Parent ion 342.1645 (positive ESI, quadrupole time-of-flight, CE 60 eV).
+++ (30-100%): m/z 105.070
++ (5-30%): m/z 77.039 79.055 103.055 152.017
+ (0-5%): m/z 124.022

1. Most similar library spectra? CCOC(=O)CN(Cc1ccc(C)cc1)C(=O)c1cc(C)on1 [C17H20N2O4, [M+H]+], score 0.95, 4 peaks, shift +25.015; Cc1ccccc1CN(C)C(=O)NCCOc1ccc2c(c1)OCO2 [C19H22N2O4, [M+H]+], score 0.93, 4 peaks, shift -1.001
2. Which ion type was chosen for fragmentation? [M+H]+
3. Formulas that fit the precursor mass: C13H22F3N3O4 (+2.9 ppm), C19H23N3OS (+3.0 ppm), C11H19N9O4 (+3.6 ppm), C13H23ClF3N5 (-6.4 ppm); 44 CHNOPSFCl formulas within 10 ppm
4. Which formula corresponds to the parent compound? C19H23N3OS
5. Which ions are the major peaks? 152.017 C7H6NOS+; 105.070 C8H9+; 103.055 C8H7+; 79.055 C6H7+; 77.039 C6H5+
6. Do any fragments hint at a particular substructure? 77.039 = phenyl
7. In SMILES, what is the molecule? Cc1ccccc1CN1CCN(C(=O)c2csc(C3CC3)n2)CC1
